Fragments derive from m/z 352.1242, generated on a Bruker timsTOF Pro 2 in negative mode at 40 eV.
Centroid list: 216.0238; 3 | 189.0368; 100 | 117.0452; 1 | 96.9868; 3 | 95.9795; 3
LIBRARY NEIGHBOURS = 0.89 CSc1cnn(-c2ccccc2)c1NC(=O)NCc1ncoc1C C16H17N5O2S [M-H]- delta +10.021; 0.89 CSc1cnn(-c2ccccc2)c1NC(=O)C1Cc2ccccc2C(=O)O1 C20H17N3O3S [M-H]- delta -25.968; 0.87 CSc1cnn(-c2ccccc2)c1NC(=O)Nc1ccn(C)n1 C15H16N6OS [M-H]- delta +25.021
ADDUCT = [M-H]-
CANDIDATE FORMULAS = C18H19N5OS (+1.3 ppm), C15H25F2NO2S2 (+5.7 ppm), C15H29ClNO2PS (-8.6 ppm); 67 CHNOPSFCl formulas within 10 ppm
FORMULA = C18H19N5OS
FRAGMENTS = 216.0238 C10H6N3OS-
SMILES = CSc1cnn(-c2ccccc2)c1NC(=O)NCc1cccc(C)n1
